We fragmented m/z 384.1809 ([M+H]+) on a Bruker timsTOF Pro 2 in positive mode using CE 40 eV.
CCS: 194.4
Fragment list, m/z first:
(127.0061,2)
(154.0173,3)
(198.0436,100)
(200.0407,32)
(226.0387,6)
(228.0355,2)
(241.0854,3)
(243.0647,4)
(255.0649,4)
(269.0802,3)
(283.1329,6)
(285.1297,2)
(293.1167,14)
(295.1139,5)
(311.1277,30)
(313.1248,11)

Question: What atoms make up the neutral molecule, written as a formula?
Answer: C17H26ClN5O3
Question: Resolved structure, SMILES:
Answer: CC(C)CC(NC(=O)c1nc(N2CCOCC2)ncc1Cl)C(=O)N(C)C
